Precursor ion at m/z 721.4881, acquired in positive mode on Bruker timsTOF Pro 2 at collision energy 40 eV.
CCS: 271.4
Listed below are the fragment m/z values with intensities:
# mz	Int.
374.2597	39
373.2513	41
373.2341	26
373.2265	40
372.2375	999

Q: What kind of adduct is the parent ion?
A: [2M+Na]+
Q: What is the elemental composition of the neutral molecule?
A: C18H31N5O2
Q: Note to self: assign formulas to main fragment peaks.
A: 372.2375 C18H31N5NaO2+
